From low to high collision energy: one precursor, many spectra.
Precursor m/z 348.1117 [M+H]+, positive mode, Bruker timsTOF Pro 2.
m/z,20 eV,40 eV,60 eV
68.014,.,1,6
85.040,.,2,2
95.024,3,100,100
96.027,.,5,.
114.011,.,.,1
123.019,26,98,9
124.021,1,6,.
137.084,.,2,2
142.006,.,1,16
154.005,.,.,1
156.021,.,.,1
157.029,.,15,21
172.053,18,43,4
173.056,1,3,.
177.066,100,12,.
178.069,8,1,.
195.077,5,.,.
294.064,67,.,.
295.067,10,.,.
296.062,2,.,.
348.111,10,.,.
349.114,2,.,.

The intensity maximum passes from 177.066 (C9H9N2O2+) at low energy to 95.024 (C4H3N2O+) at high energy.
1. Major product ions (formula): 294.064 C13H13ClN3O3+; 177.066 C9H9N2O2+; 172.053 C8H11ClNO+; 123.019 C5H3N2O2+; 95.024 C4H3N2O+
2. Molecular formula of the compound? C17H18ClN3O3
3. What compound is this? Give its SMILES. COc1ccc(Cl)cc1N(C)C(=O)c1cnc(OCC2CC2)cn1
